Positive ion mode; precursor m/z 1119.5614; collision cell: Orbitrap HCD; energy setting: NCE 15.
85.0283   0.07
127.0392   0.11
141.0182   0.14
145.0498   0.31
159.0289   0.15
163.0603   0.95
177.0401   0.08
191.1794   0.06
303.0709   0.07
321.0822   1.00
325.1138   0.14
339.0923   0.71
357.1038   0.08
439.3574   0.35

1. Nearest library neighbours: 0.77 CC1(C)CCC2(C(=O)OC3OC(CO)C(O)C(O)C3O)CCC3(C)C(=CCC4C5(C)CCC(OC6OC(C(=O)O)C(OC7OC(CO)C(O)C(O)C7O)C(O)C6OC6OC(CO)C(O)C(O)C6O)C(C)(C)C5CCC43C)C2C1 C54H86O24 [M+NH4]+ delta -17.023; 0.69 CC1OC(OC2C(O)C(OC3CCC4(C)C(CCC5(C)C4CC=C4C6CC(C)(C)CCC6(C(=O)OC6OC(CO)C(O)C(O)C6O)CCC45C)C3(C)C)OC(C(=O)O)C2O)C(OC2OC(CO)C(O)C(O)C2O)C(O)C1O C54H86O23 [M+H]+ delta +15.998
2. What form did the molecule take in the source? [M+H]+
3. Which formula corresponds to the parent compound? C54H86O24
4. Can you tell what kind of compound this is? Lipids and lipid-like molecules > Prenol lipids > Terpene glycosides
5. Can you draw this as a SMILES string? CC1(C)CCC2(C(=O)OC3OC(CO)C(O)C(O)C3O)CCC3(C)C(=CCC4C5(C)CCC(OC6OC(C(=O)O)C(OC7OC(CO)C(O)C(O)C7O)C(OC7OC(CO)C(O)C(O)C7O)C6O)C(C)(C)C5CCC43C)C2C1
